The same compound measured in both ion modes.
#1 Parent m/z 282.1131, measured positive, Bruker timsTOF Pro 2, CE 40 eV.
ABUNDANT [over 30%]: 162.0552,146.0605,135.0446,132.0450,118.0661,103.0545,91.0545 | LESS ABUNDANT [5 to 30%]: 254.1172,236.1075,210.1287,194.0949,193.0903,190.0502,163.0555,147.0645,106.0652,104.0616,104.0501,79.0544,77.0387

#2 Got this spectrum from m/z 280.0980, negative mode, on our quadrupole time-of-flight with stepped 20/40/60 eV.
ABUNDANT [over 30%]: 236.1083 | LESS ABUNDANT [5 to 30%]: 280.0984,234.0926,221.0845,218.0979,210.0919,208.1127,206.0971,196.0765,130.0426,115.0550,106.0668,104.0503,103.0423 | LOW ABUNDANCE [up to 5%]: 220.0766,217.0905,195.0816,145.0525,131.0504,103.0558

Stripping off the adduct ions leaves 281.1058 from 282.1131 as [M+H]+, 281.1053 from 280.0980 as [M-H]-.
- So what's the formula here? C17H15NO3
- Identify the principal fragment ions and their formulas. from the [M-H]- precursor, 236.1083 C16H14NO-, 218.0979 C16H12N-, 208.1127 C15H14N-, 130.0426 C9H6O-, 106.0668 C7H8N-
- Output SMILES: O=C(O)c1cc(NC(=O)C2Cc3ccccc32)ccc1C
- Give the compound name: 5-{bicyclo[4.2.0]octa-1,3,5-triene-7-amido}-2-methylbenzoic acid
